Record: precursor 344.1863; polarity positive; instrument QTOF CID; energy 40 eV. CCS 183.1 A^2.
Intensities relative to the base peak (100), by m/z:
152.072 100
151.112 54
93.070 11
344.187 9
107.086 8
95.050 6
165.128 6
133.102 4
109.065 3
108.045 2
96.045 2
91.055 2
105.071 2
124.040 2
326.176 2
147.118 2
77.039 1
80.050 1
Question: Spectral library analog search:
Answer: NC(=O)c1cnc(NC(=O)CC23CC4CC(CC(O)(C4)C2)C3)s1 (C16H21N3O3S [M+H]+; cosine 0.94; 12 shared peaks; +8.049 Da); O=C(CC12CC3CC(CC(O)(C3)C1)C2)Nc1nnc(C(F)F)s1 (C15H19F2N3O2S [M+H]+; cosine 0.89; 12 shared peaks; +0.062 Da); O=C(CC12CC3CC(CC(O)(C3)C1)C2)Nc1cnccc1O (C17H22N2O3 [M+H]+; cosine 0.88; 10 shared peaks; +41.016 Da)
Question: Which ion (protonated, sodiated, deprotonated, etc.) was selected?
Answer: [M+H]+
Question: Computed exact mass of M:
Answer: 343.1784
Question: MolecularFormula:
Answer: C20H25NO4
Question: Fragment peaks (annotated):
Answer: 165.128 C11H17O+, 152.072 C8H10NO2+, 151.112 C10H15O+, 133.102 C10H13+, 107.086 C8H11+, 95.050 C6H7O+, 93.070 C7H9+
Question: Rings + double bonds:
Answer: 9
Question: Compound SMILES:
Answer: O1CCOc2cccc(NC(=O)CC34CC5CC(CC(O)(C5)C3)C4)c21
Question: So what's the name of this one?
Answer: N-(2,3-dihydro-1,4-benzodioxin-5-yl)-2-(3-hydroxyadamantan-1-yl)acetamide
